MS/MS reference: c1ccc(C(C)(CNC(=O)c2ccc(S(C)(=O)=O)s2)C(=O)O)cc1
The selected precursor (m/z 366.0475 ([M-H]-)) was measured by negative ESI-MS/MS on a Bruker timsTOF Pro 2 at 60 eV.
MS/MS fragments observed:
80.981; 100 C4HS-
160.972; 77 C5H5O2S2-
78.986; 29 CH3O2S-
63.963; 13 O2S-
97.983; 10
78.990; 9
